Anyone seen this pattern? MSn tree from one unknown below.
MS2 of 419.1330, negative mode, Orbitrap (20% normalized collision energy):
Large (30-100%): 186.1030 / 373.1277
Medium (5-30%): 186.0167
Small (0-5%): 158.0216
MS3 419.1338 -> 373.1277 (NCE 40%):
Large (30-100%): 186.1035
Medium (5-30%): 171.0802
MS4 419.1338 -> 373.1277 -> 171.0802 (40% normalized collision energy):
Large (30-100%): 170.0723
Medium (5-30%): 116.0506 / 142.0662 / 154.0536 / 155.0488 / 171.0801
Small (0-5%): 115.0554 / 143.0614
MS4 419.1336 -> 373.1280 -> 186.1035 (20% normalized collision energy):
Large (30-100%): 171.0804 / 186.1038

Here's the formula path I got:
C20H18F3N4O3- -(CH2O2)-> C19H16F3N4O- -(C9H7F3NO)-> C10H9N3-
C20H18F3N4O3- -(CH2O2)-> C19H16F3N4O- -(C8H4F3NO)-> C11H12N3-
1. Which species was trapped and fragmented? [M+HCOO]-
2. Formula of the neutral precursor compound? C19H17F3N4O
3. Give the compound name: 3-(1,3-dimethyl-4-phenyl-1H-pyrazol-5-yl)-1-[(3,4,5-trifluorophenyl)methyl]urea
4. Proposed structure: Fc1c(F)cc(CNC(=O)Nc2c(-c3ccccc3)c(C)nn2C)cc1F
